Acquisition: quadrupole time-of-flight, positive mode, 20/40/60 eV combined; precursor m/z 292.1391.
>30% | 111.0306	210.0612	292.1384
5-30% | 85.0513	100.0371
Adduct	[M+H]+
Formula	C11H16F3N5O
Smiles	O=C(NCC(F)(F)F)Nc1ncn(C2CCCCC2)n1
